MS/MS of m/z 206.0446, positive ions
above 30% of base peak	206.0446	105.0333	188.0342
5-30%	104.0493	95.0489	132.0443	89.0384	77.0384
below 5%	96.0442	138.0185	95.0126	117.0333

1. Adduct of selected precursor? [M+H]+
2. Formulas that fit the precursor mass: C8H9F2NOS (+0.2 ppm), C10H7NO4 (-0.9 ppm), C5H8ClN5O2 (+3.3 ppm)
3. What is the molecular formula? C10H7NO4
4. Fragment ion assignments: 188.0342 C10H6NO3+; 132.0443 C8H6NO+; 96.0442 C5H6NO+
5. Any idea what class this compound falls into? Organoheterocyclic compounds / Pyridines and derivatives
6. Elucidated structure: O=C(O)c1ccc(-c2ccco2)[nH]c1=O
7. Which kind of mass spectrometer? Orbitrap ID-X
8. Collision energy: NCE 20/60 merged
